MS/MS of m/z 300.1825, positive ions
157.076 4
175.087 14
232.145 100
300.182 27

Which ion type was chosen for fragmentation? [M+H]+. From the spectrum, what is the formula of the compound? C16H21N5O. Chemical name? N-[3-(1H-imidazol-1-yl)propyl]-2-(pyrrolidin-1-yl)pyridine-3-carboxamide. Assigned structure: O=C(NCCCn1ccnc1)c1cccnc1N1CCCC1. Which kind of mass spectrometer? Bruker timsTOF Pro 2. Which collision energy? 20 eV. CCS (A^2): 165.2.
